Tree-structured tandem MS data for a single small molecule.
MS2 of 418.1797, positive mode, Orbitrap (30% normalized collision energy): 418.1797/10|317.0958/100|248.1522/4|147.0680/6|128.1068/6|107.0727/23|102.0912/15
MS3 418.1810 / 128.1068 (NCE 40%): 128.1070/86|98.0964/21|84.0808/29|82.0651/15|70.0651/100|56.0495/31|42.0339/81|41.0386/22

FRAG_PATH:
C21H28N3O4S+, minus C14H14N2O3S gives C7H14NO+
So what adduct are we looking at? [M+H]+
Formula: C21H27N3O4S
Propose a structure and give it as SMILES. CC1CN(CCNC(=O)c2cccc(S(=O)(=O)N(C)c3ccccc3)c2)CCO1
